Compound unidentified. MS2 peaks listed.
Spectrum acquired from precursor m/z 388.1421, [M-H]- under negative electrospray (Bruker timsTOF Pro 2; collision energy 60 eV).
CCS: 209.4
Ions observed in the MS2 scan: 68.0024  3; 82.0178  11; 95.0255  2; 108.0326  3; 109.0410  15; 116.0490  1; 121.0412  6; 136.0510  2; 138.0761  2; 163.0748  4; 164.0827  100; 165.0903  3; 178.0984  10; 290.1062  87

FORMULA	C20H24ClN3O3
NAME	4-chloro-3-({4-[(3-cyclobutyl-1,2,4-oxadiazol-5-yl)methyl]piperidin-1-yl}methyl)benzoic acid
SMILES	O=C(O)c1ccc(Cl)c(CN2CCC(Cc3nc(C4CCC4)no3)CC2)c1
